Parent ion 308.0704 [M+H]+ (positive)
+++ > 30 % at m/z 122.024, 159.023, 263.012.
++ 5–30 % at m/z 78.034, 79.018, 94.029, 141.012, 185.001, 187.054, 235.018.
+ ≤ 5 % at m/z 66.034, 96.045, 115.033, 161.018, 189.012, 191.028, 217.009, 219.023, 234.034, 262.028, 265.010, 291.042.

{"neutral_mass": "307.0627", "formula": "C13H13N3O4S", "rdbe": "9", "smiles": "C(=O)(Nc1nc(C)c(C(=O)OCC)s1)c1ccc(=O)[nH]c1", "name": "ethyl 4-methyl-2-(6-oxo-1,6-dihydropyridine-3-amido)-1,3-thiazole-5-carboxylate", "instrument": "Bruker timsTOF Pro 2", "collision_energy": "40 eV", "ccs": "171.7"}
